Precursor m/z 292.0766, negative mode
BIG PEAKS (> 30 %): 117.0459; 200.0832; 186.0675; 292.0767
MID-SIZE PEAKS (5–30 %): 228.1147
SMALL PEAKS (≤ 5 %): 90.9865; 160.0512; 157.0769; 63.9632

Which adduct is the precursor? [M-H]-
Molecular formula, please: C13H15N3O3S
Precursor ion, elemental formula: C13H14N3O3S-
Which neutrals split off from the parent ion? O2S (sulfur dioxide) to 228.1147
Double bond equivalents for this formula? 8
Translate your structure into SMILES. CC1CN(C(=O)c2n[nH]c3ccccc23)CCS1(=O)=O
Which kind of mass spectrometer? Bruker timsTOF Pro 2
Collision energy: stepped 20/40/60 eV
CCS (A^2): 164.5
